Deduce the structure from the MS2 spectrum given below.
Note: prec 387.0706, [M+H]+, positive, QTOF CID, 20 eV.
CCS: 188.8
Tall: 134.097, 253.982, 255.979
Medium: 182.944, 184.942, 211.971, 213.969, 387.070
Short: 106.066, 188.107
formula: C19H19BrN2O2
smiles: O=C(NCCC(=O)N1CCCc2ccccc21)c1ccc(Br)cc1
